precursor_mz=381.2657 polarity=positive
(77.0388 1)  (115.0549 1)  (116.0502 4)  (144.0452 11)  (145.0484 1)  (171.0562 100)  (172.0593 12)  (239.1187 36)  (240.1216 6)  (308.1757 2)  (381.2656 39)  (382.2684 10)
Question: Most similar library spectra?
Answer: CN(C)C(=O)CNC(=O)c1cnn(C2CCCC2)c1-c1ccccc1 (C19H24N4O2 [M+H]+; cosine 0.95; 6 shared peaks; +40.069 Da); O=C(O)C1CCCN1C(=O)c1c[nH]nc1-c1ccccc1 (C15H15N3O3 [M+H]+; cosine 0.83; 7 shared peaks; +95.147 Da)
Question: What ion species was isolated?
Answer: [M+H]+
Question: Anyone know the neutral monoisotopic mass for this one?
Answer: 380.2576
Question: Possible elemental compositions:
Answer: C20H33FN4O2 (-0.9 ppm), C23H32N4O (+2.1 ppm), C17H34F2N4O3 (-3.9 ppm), C20H36N4OS (-6.7 ppm), C17H37ClN4O3 (+7.9 ppm); 28 CHNOPSFCl formulas within 10 ppm
Question: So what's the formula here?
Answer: C23H32N4O
Question: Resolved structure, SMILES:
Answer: CCN(CC)C1CCN(C(=O)c2cnn(C3CCCC3)c2-c2ccccc2)C1
Question: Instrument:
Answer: Bruker timsTOF Pro 2
Question: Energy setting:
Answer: stepped 20/40/60 eV
Question: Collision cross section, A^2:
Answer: 195.6
